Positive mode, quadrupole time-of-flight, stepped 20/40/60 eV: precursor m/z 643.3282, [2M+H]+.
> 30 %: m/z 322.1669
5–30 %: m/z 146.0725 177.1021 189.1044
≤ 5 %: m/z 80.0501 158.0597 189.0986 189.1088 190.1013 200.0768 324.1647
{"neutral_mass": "321.1590", "formula": "C18H19N5O", "precursor_ion": "C36H39N10O2+", "fragments": "322.1669 C18H20N5O+; 177.1021 C10H13N2O+; 146.0725 C8H8N3+; 80.0501 C5H6N+", "name": "4-methyl-2-({[(2R,3S)-1-methyl-5-oxo-2-(pyridin-4-yl)pyrrolidin-3-yl]methyl}amino)pyridine-3-carbonitrile", "smiles": "Cc1ccnc(NCC2CC(=O)N(C)C2c2ccncc2)c1C#N"}
